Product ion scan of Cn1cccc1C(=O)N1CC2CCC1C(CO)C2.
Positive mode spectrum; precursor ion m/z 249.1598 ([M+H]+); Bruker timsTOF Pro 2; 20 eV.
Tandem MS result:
+++, >30%	168.103, 249.161
++, 5-30%	107.086, 108.045, 150.092
+, <5%	79.055, 105.070, 125.097
Collision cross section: 154.4
